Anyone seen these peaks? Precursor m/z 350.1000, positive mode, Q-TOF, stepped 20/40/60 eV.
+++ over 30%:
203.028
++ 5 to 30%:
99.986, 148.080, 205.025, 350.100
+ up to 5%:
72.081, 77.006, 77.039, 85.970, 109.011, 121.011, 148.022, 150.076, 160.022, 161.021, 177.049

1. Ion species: [M+H]+
2. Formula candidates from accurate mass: C16H19N3O2S2 (+2.4 ppm), C18H17F2NO2S (-6.0 ppm), C10H22Cl2FN5OS (+6.0 ppm); 96 CHNOPSFCl formulas within 10 ppm
3. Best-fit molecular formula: C16H19N3O2S2
4. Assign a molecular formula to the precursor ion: C16H20N3O2S2+
5. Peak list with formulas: 203.028 C10H7N2OS+; 160.022 C9H6NS+; 148.080 C6H14NOS+; 99.986 C3H2NOS+; 72.081 C4H10N+
6. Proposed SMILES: CC1(C)CN(C(=O)Nc2cc(-c3ccccc3)ns2)CCS1=O
